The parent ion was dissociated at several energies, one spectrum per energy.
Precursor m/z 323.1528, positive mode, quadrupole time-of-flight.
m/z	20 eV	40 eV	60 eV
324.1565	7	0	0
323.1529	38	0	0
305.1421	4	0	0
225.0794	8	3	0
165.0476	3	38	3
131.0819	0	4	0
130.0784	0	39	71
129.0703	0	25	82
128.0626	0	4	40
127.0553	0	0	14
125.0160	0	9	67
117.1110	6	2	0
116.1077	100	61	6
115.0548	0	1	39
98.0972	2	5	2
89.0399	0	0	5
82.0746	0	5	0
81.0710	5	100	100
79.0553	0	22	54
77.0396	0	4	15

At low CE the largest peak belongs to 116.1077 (C6H14NO+); by high CE, 81.0710 (C6H9+) is largest.
- Adduct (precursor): [M+H]+
- Peak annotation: 165.0476 C10H10Cl+; 130.0784 C10H10+; 129.0703 C10H9+; 128.0626 C10H8+; 127.0553 C10H7+; 125.0160 C7H6Cl+; 116.1077 C6H14NO+; 115.0548 C9H7+
- State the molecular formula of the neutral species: C17H23ClN2O2
- Connectivity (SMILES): O=C(NC1CCC(CO)C1)NC1CC(c2cccc(Cl)c2)C1
